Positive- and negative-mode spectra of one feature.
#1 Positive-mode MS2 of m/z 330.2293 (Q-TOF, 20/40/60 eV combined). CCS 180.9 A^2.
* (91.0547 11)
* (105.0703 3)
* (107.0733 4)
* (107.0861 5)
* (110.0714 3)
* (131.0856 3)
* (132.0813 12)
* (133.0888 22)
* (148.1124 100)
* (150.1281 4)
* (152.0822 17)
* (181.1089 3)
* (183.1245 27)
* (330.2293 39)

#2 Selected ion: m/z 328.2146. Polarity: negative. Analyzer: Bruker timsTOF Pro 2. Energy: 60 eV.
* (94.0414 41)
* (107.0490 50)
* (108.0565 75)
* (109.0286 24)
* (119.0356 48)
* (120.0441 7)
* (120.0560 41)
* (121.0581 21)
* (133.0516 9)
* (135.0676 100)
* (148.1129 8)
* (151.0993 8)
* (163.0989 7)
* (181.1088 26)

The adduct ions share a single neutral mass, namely 329.2220 from 330.2293 as [M+H]+, 329.2219 from 328.2146 as [M-H]-.
formula	C18H27N5O
fragments	from the [M-H]- precursor, 135.0676 C6H7N4-; 120.0560 C6H6N3-; 108.0565 C5H6N3-; 107.0490 C7H7O-; 94.0414 C4H4N3-
smiles	Cc1nc(C(C)C)ccc1CN(C)CC1OCCC1c1ncn[nH]1
